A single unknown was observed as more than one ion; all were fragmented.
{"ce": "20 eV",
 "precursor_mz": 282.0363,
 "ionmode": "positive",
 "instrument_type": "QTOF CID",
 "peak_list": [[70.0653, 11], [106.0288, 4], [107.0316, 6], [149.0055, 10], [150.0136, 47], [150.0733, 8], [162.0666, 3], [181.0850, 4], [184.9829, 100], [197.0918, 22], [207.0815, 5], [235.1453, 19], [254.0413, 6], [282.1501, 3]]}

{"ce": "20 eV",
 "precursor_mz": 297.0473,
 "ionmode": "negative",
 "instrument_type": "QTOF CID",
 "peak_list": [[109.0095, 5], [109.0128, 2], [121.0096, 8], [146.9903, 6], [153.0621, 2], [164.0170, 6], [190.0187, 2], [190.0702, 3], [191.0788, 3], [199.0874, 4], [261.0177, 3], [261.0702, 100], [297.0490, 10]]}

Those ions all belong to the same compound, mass 298.0556 from 282.0363 as [M+H-NH3]+; 298.0546 from 297.0473 as [M-H]-.
Formula: C13H15ClN2O2S
Fragments: from the [M-H]- precursor, 261.0702 C13H13N2O2S-; 191.0788 C11H13NS-; 164.0170 C8H6NOS-; 146.9903 C8H3OS-
Smiles: NC(=O)C1CCCN1C(=O)C1CC1c1ccc(Cl)s1
